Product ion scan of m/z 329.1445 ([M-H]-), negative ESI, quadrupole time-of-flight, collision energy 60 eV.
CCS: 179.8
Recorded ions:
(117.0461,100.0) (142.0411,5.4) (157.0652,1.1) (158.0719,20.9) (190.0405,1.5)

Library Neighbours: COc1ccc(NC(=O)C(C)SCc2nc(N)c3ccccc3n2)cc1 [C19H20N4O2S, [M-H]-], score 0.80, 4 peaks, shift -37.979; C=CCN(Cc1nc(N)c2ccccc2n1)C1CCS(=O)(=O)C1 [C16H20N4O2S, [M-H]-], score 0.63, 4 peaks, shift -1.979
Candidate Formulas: C17H22N4OS (+1.0 ppm), C12H26O10 (-2.5 ppm), C11H25Cl2FN6 (+4.8 ppm), C12H22F4N4S (+5.0 ppm), C14H23ClF4N2 (+9.7 ppm); 47 CHNOPSFCl formulas within 10 ppm
Formula: C17H22N4OS
Groups: amide; thioether; benzene ring; pyrimidine
Smiles: n1c(CSC(C)C(=O)NC2CCCC2)nc(N)c2ccccc12
